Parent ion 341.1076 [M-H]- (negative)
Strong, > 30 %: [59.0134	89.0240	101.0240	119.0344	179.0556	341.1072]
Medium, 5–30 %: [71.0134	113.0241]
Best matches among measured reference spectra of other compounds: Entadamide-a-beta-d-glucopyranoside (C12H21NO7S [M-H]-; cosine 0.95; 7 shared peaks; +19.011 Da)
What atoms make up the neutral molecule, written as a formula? C12H22O11
Formula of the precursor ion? C12H21O11-
What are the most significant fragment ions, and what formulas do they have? 179.0556 C6H11O6-, 89.0240 C3H5O3-, 59.0134 C2H3O2-
Class-specific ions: 113.0241 = hexuronic-acid or hexose ring fragment; 59.0134 = acetate or sugar cross-ring ion
Compound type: Organic oxygen compounds > Organooxygen compounds > Carbohydrates and carbohydrate conjugates
Structural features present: alcohol; glycoside
So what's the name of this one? trehalose
Best-matching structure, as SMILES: OCC1OC(OC2OC(CO)C(O)C(O)C2O)C(O)C(O)C1O
Organism(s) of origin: Caenorhabditis elegans, Streptomyces coelicolor, Streptomyces albidoflavus, Phellinus igniarius, among others
Which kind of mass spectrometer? Orbitrap ID-X
Collision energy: NCE 20/30/60 merged
